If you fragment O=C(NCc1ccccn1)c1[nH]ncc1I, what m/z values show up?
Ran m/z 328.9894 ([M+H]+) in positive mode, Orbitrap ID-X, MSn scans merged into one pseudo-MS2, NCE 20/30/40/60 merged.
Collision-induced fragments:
(65.038,32)  (66.010,7)  (66.021,2) [C3H2N2+]  (92.049,17) [C6H6N+]  (94.016,4) [C4H2N2O+]  (109.076,13) [C6H9N2+]  (110.060,100)  (155.060,11)  (184.074,16) [C10H8N4+]  (220.921,45) [C4H2IN2O+]  (310.979,76) [C10H8IN4+]  (328.989,96) [C10H10IN4O+]
